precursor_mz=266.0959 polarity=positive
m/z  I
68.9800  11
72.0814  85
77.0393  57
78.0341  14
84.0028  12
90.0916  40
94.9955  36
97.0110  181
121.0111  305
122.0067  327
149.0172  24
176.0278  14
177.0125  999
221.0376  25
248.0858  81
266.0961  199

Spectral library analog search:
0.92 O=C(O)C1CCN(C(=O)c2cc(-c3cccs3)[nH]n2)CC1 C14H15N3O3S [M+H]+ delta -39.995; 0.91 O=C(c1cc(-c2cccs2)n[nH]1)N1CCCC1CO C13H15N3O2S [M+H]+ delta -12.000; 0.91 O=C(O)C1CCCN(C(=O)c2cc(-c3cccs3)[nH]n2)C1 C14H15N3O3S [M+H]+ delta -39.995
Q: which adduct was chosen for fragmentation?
[M+H]+
Chemical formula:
C12H15N3O2S
Main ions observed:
248.0858 C12H14N3OS+, 177.0125 C8H5N2OS+, 90.0916 C4H12NO+, 72.0814 C4H10N+
Chemical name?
N-ethyl-N-(2-hydroxyethyl)-3-(thiophen-2-yl)-1H-pyrazole-5-carboxamide
Molecular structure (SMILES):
CCN(CCO)C(=O)c1cc(-c2cccs2)n[nH]1
Instrument:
Bruker timsTOF Pro 2
Which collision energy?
20/40/60 eV combined
Collision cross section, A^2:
158.8
